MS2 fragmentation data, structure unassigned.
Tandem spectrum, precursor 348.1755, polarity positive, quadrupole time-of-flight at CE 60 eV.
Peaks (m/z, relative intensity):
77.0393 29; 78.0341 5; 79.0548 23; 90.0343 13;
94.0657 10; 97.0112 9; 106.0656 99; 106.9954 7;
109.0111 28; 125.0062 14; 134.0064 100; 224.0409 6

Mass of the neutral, [M+H]+ basis: 348.1755 - 1.0073 = 347.1682 Da
Candidate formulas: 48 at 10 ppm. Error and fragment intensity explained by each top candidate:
C18H25N3O2S +4.3 ppm, 90%
C13H23F2N7S -6.2 ppm, 86%
C23H25NS -7.3 ppm, 86%
C17H24F3NO3 -7.5 ppm, 73%
The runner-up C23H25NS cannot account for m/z 125.0062, which C18H25N3O2S explains as C6H5OS+.
Formula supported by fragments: C18H25N3O2S, +4.3 ppm, RDBE 8.
Formulas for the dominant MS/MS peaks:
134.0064 C7H4NS+, loss of C11H22N2O2
125.0062 C6H5OS+, loss of C12H21N3O
109.0111 C6H5S+, loss of C12H21N3O2
106.0656 C7H8N+, loss of C11H18N2O2S
90.0343 C6H4N+, loss of C12H22N2O2S
79.0548 C6H7+, loss of C12H19N3O2S
77.0393 C6H5+, loss of C12H21N3O2S; phenyl
Interpreted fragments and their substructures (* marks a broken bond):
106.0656 *Cc1ncccc1C
90.0343 *c1ncccc1C
79.0548 *c1ccccc1*
77.0393 *c1ccccc1*
So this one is N-tert-butyl-2-({[(3-methylpyridin-2-yl)methyl]amino}methyl)benzene-1-sulfonamide, C18H25N3O2S, with SMILES N(Cc1ccccc1S(=O)(=O)NC(C)(C)C)Cc1ncccc1C.
